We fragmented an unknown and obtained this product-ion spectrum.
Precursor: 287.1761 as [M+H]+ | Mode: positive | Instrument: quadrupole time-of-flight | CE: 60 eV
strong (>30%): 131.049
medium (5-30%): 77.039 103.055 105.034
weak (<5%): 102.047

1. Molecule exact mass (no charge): 286.1681
2. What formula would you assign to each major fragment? 131.049 C9H7O+; 103.055 C8H7+; 102.047 C8H6+; 77.039 C6H5+
3. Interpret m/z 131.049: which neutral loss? C8H16N2O
4. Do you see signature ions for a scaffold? 77.039 = phenyl
5. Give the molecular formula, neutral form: C17H22N2O2
6. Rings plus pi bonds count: 8
7. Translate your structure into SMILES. c1ccc2oc(CNCC3CN(C4CC4)CCO3)cc2c1
